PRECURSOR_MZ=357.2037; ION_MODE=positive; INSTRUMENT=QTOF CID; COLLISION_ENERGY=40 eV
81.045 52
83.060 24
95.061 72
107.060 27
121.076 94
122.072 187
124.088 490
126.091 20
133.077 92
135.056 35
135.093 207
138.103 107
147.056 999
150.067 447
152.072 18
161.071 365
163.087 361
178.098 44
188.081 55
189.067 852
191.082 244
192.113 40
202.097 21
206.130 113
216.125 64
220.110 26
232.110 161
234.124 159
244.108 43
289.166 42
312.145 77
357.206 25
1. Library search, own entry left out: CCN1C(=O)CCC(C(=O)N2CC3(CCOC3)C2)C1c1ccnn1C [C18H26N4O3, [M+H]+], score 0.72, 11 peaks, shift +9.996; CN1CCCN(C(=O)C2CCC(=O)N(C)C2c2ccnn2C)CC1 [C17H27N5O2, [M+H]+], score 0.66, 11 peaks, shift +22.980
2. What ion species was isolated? [M+H]+
3. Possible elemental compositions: C18H24N6O2 (+1.0 ppm), C23H29FS (-2.7 ppm), C17H31F3O2S (-9.2 ppm); 49 CHNOPSFCl formulas within 10 ppm
4. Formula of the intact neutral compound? C18H24N6O2
5. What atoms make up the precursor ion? C18H25N6O2+
6. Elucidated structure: C1(C(=O)N2CCn3cncc3C2)CCC(=O)N(CC)C1c1ccnn1C
7. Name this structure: (5S,6S)-1-ethyl-5-{5H,6H,7H,8H-imidazo[1,5-a]pyrazine-7-carbonyl}-6-(1-methyl-1H-pyrazol-5-yl)piperidin-2-one
